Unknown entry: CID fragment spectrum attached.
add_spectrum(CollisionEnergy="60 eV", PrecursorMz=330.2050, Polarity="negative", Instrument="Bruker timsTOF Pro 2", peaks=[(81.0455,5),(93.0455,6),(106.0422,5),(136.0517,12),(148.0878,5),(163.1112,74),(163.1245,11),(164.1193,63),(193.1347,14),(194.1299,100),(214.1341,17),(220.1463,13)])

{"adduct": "[M-H]-", "formula": "C16H25N7O", "smiles": "COCc1cc(N2CCC(Cc3nnn[nH]3)C2)nc(C(C)(C)C)n1"}
